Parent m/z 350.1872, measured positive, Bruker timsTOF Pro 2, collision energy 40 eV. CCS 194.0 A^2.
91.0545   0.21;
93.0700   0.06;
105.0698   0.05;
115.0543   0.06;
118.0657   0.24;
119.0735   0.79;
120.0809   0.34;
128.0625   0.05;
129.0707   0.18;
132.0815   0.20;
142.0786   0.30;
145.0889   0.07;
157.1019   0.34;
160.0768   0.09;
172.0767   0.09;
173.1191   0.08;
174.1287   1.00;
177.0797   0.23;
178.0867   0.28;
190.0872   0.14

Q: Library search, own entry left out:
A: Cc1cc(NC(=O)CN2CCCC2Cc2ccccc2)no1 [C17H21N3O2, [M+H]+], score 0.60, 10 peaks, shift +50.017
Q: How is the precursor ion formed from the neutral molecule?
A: [M+H]+
Q: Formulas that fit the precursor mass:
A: C16H26F3N3S (-0.1 ppm), C21H23N3O2 (+2.6 ppm), C13H28ClN7S (-4.6 ppm), C14H20FN9O (+7.0 ppm); 38 CHNOPSFCl formulas within 10 ppm
Q: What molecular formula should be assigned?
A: C21H23N3O2
Q: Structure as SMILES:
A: O=C(COCC1CC1)NCc1ccc(Cn2cnc3ccccc32)cc1
Q: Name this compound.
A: N-({4-[(1H-1,3-benzodiazol-1-yl)methyl]phenyl}methyl)-2-(cyclopropylmethoxy)acetamide
